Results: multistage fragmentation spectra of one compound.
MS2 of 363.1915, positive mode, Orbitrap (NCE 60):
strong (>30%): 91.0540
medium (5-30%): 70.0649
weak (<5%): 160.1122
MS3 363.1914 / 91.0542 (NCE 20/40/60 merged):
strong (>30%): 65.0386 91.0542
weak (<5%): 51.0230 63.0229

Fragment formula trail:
C19H27N2O5+, minus C12H20N2O5 gives C7H7+
Adduct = [M+H]+
Formula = C19H26N2O5
Smiles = CC(C)CC(NC(=O)C1CCCN1C(=O)OCc1ccccc1)C(=O)O
Name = Prolylleucine
